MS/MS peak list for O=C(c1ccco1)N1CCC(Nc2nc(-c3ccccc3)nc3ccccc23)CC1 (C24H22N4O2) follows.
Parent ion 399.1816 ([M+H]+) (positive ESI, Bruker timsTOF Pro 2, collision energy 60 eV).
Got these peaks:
strong (>30%): 95.0133 205.0766
medium (5-30%): 222.1029
weak (<5%): 104.0499 144.0565 234.1026
CCS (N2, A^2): 197.7
